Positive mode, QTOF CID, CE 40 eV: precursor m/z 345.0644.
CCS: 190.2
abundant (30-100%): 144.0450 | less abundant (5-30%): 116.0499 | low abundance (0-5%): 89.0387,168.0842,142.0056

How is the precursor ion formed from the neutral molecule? [M+H]+
From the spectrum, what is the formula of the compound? C17H13ClN2O4
Precursor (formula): C17H14ClN2O4+
Q: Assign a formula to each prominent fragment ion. 144.0450 C9H6NO+; 116.0499 C8H6N+; 89.0387 C7H5+
Structure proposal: N#CCc1ccc(C(=O)Nc2ccc(OCC(=O)O)c(Cl)c2)cc1
